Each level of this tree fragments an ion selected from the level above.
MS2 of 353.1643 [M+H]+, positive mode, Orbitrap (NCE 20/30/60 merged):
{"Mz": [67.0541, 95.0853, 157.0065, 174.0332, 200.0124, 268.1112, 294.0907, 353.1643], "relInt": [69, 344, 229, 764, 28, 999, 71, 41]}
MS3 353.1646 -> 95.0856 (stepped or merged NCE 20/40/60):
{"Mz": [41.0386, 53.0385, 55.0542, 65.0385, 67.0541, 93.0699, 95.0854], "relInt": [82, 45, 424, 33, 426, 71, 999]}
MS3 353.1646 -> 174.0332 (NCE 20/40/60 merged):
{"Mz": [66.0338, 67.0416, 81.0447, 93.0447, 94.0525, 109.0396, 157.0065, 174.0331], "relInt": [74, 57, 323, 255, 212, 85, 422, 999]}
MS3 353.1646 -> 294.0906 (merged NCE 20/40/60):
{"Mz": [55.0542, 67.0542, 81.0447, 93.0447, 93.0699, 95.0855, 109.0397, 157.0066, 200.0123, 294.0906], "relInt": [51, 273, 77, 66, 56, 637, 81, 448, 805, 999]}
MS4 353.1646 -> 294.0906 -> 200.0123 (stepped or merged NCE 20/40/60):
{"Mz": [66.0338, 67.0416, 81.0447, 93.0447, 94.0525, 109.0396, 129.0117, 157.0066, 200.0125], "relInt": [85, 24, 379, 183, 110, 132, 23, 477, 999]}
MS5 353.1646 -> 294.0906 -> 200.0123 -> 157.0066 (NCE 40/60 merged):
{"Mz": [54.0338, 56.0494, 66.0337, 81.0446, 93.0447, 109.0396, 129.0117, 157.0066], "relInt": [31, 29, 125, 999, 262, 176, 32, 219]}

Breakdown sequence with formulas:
C16H25N4O3S+ -(C9H14N4O3S)-> C7H11+
C16H25N4O3S+ -(C11H17NO)-> C5H8N3O2S+
C16H25N4O3S+ -(C3H9N)-> C13H16N3O3S+ -(C7H10)-> C6H6N3O3S+ -(CHNO)-> C5H5N2O2S+
Question: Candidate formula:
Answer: C16H24N4O3S
Question: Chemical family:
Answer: Prenol lipids / Monoterpenoids
Question: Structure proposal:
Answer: C1CC2CC1C(Nc1ccncc1S(=O)(=O)NC(=O)NC(C)C)C2
